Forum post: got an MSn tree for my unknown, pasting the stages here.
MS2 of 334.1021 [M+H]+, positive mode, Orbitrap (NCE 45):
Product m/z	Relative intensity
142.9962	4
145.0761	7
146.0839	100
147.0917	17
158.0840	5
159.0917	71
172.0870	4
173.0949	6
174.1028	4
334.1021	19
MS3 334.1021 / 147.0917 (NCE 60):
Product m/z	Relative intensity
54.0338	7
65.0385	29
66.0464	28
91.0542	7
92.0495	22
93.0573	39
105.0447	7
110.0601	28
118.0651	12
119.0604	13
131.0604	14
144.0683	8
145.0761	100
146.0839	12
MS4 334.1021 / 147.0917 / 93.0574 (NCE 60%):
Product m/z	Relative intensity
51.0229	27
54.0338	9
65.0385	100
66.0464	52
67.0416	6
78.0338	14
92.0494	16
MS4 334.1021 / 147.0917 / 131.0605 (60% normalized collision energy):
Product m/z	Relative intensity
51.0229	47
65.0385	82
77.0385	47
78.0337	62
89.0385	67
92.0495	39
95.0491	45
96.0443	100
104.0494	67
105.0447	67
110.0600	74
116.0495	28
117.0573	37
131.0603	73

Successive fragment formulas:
C16H17FN3O2S+, minus C7H6FNO2S gives C9H11N2+, minus CH4 gives C8H7N2+
Question: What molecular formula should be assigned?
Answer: C16H16FN3O2S
Question: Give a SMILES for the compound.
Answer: Cc1ccn2cc(CCNS(=O)(=O)c3ccc(F)cc3)nc2c1
